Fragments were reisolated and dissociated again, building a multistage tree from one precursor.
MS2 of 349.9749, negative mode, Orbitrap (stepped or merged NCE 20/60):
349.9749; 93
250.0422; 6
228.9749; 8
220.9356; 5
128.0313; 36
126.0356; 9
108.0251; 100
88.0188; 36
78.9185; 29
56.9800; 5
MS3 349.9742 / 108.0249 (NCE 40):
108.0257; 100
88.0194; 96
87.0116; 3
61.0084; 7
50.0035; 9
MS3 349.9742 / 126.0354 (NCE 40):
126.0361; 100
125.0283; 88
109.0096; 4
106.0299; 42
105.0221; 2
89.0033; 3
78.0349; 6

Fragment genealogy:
C14H7BrF2N3O-, minus C8H4BrFN2O gives C6H3FN-
What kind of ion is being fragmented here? [M-H]-. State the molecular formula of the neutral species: C14H8BrF2N3O. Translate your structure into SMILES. Nc1ccc(F)c(C(=O)c2c[nH]c3ncc(Br)cc23)c1F.
